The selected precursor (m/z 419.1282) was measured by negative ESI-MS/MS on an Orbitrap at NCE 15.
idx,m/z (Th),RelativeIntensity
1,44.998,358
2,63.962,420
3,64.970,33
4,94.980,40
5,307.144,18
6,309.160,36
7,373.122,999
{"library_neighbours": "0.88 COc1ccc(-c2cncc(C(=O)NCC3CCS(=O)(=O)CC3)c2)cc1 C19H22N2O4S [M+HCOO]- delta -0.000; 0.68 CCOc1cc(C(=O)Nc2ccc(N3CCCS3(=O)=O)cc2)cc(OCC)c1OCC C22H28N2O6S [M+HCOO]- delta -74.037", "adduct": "[M+HCOO]-", "formula": "C19H22N2O4S", "neutral_losses": "CH2O2 (formic acid from the adduct) to 373.122", "smiles": "CCOc1ccc(CC(=O)Nc2ccc(N3CCCS3(=O)=O)cc2)cc1"}
